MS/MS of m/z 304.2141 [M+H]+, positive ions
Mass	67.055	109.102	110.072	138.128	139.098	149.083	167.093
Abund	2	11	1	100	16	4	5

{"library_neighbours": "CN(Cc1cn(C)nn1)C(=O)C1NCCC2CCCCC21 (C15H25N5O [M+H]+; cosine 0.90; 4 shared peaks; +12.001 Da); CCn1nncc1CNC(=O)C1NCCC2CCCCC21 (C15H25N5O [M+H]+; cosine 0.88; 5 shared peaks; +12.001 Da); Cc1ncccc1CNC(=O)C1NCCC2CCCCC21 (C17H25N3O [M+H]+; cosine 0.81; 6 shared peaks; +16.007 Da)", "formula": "C16H25N5O", "fragments": "139.098 C6H11N4+; 138.128 C9H16N+; 109.102 C8H13+", "smiles": "O=C(Nc1cc2n(n1)CCNC2)C1NCCC2CCCCC21", "instrument": "Bruker timsTOF Pro 2", "collision_energy": "40 eV", "ccs": "173.6"}
